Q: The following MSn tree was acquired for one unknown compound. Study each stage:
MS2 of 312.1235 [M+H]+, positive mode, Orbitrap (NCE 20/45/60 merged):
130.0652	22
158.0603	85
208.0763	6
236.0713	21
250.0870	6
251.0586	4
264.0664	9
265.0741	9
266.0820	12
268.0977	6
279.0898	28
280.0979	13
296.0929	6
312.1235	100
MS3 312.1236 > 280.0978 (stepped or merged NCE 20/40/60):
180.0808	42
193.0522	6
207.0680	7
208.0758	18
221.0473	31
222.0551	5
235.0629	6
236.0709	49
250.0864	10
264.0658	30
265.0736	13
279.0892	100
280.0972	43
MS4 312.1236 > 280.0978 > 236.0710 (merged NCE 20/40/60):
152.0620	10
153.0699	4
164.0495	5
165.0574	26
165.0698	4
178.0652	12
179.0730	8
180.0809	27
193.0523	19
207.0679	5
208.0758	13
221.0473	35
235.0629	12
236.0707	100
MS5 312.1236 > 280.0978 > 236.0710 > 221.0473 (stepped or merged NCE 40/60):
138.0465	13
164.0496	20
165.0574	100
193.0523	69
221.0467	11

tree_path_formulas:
C18H18NO4+ -(CH4O)-> C17H14NO3+ -(C2H4O)-> C15H10NO2+ -(CH3)-> C14H7NO2+
formula	C18H17NO4
smiles	COc1cc(OC)c(C=C2C(=O)Nc3ccccc32)c(OC)c1
